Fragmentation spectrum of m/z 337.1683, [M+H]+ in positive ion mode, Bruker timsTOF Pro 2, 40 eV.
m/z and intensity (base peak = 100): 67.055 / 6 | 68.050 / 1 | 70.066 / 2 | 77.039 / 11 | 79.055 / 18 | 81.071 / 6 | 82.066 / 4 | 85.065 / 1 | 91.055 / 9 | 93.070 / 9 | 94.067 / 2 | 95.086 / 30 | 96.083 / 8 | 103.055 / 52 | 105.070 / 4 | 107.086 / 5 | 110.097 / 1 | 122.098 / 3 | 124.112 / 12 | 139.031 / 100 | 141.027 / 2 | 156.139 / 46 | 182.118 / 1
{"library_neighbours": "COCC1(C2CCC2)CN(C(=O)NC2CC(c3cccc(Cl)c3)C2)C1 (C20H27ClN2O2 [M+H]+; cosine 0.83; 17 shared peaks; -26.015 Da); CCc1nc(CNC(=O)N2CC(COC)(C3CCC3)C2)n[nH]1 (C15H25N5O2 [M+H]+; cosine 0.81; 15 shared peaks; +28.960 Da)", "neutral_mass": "336.1605", "candidate_formulas": "C13H22F2N4O4 (+0.3 ppm), C18H25ClN2O2 (+1.7 ppm), C14H21ClN8 (+9.7 ppm); 43 CHNOPSFCl formulas within 10 ppm", "formula": "C18H25ClN2O2", "fragments": "156.139 C9H18NO+, 139.031 C8H8Cl+, 124.112 C8H14N+, 103.055 C8H7+, 95.086 C7H11+, 93.070 C7H9+, 79.055 C6H7+, 77.039 C6H5+", "smiles": "COCC1(C2CCC2)CN(C(=O)NC(C)c2cccc(Cl)c2)C1"}
